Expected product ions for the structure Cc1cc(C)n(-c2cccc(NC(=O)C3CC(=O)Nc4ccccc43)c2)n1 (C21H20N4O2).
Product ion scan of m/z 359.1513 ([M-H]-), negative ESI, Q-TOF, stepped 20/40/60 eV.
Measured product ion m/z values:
+++ (over 30%) | 359.1518 [C21H19N4O2-]; 146.0614 [C9H8NO-]; 144.0457 [C9H6NO-]
++ (5 to 30%) | 186.1041 [C11H12N3-]; 128.0508 [C9H6N-]; 116.0509 [C8H6N-]
+ (up to 5%) | 172.0402 [C10H6NO2-]; 131.0377; 118.0659 [C8H8N-]; 95.0616 [C5H7N2-]
